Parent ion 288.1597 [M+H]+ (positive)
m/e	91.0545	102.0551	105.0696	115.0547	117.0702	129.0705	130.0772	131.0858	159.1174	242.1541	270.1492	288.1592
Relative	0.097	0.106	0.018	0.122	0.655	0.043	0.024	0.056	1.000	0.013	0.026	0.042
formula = C17H21NO3
precursor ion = C17H22NO3+
fragments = 159.1174 C12H15+; 117.0702 C9H9+; 115.0547 C9H7+
smiles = CC1(C)CCC(C(=O)NC2(C(=O)O)CC2)c2ccccc21
instrument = Bruker timsTOF Pro 2
collision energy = 20/40/60 eV combined
ccs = 165.5
